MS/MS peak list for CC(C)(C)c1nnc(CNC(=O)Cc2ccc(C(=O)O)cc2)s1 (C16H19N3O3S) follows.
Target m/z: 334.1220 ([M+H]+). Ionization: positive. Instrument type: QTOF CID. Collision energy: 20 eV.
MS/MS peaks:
143.065   7 "C6H11N2S+"; 145.029   6 "C9H5O2+"; 172.091   100 "C7H14N3S+"; 316.112   13 "C16H18N3O2S+"; 334.123   37 "C16H20N3O3S+"
